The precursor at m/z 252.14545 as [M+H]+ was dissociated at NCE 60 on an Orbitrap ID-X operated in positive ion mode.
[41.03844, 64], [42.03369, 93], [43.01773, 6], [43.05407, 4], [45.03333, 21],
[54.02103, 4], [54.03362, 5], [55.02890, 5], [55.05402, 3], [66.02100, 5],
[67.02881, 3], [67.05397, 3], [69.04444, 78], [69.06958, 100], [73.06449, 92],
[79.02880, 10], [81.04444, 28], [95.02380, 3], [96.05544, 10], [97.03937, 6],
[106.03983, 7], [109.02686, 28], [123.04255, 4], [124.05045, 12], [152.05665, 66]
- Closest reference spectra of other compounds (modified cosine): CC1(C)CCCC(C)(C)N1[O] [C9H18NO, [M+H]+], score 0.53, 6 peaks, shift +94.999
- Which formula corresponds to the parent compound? C11H17N5O2
- Fragmentation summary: 152.05665 C5H6N5O+, 73.06449 C4H9O+, 69.06958 C5H9+, 43.05407 C3H7+, 41.03844 C3H5+
- Proposed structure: COC(C)(C)CCn1cnc2c(nnn2C)c1=O
